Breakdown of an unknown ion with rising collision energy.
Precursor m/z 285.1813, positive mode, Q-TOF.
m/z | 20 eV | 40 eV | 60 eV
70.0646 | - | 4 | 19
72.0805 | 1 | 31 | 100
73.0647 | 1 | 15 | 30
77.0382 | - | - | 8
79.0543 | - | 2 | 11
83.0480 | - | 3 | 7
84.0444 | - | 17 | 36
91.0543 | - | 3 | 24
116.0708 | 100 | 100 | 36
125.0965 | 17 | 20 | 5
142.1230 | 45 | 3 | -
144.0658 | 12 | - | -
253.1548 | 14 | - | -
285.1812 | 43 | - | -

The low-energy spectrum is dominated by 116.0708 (C5H10NO2+), the high-energy spectrum by 72.0805 (C4H10N+).
{"adduct": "[M+H]+", "fragments": "253.1548 C13H21N2O3+, 144.0658 C6H10NO3+, 142.1230 C8H16NO+, 125.0965 C8H13O+, 116.0708 C5H10NO2+, 91.0543 C7H7+, 84.0444 C4H6NO+, 79.0543 C6H7+", "formula": "C14H24N2O4", "smiles": "COC(=O)NC(C)(C)C(=O)NC1C2CCOC2C1(C)C"}
